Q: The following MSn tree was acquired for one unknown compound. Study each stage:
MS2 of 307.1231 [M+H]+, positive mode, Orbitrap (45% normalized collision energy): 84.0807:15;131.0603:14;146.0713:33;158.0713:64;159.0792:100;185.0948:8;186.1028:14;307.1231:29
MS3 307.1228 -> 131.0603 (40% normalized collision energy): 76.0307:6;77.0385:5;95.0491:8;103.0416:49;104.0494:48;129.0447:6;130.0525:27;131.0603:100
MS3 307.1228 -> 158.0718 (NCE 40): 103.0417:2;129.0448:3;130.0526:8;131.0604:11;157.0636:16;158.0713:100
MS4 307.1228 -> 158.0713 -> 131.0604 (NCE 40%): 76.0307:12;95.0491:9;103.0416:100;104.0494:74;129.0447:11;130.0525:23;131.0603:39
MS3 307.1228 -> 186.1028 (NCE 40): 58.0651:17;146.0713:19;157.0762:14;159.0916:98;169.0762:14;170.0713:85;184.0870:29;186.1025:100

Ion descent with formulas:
C14H19N4O2S+ -(C6H12N2O2S)-> C8H7N2+
C14H19N4O2S+ -(C5H11NO2S)-> C9H8N3+ -(CHN)-> C8H7N2+
C14H19N4O2S+ -(C3H7NO2S)-> C11H12N3+
formula: C14H18N4O2S
smiles: CS(=O)(=O)N1CCC(CNc2ncnc3ccccc23)C1
